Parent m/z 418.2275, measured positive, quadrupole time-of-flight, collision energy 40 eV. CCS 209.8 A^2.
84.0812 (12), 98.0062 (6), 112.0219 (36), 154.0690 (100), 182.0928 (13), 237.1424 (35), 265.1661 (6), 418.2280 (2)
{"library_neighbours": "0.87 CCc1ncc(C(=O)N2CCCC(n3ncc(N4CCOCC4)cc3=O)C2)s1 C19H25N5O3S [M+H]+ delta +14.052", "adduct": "[M+H]+", "formula": "C21H31N5O2S", "fragments": "237.1424 C13H21N2S+; 154.0690 C8H12NS+; 112.0219 C5H6NS+", "groups": "alcohol, tertiary amine, piperidine, pyrrolidine, thiazole", "smiles": "CC(C)Cc1ncc(CN2CCCC(n3ncc(N4CCC(O)C4)cc3=O)C2)s1"}
